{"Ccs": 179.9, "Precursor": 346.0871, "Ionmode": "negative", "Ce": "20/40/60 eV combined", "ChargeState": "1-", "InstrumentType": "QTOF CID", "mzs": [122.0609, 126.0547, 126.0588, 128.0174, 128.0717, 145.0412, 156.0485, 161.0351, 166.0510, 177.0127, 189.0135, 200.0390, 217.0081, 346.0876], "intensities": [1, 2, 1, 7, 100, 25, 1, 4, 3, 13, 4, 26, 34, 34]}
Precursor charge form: [M-H]-
Exact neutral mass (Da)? 347.0940
Give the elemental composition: C16H17N3O4S
Putative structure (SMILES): C(Sc1nnc(-c2ccccc2)o1)C(=O)N1CCC(C(=O)O)CC1
What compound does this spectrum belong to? 1-{2-[(5-phenyl-1,3,4-oxadiazol-2-yl)sulfanyl]acetyl}piperidine-4-carboxylic acid
